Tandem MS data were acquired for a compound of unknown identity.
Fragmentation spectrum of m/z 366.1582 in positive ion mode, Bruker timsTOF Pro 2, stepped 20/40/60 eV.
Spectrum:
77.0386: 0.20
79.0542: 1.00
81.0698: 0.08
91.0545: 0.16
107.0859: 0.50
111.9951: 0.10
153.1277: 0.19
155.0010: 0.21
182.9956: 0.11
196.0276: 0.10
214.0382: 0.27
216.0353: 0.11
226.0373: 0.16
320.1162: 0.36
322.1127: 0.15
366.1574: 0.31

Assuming [M+H]+, subtracting the adduct gives 366.1582 - 1.0073 = 365.1509 Da for the neutral.
Taking C18H24ClN3O3 from the 71 candidates at 10 ppm (+0.8 ppm error, RDBE 8).
Fragment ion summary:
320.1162 C16H19ClN3O2+, loss of ethanol (C2H6O)
214.0382 C8H9ClN3O2+, loss of C10H16O
155.0010 C6H4ClN2O+, loss of C12H21NO2
107.0859 C8H11+, loss of C10H14ClN3O3
79.0542 C6H7+, loss of C12H18ClN3O3
Each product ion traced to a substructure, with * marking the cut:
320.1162 *C1CC(N(C)C(=O)c2ncc(C(N)=O)cc2Cl)C12CCCC2
214.0382 *N(C)C(=O)c1ncc(C(N)=O)cc1Cl
155.0010 *c1ncc(C(N)=O)cc1Cl
107.0859 *C1CC(*)C12CCCC2
So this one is 3-chloro-N2-{3-ethoxyspiro[3.4]octan-1-yl}-N2-methylpyridine-2,5-dicarboxamide, C18H24ClN3O3, with SMILES CCOC1CC(N(C)C(=O)c2ncc(C(N)=O)cc2Cl)C12CCCC2.
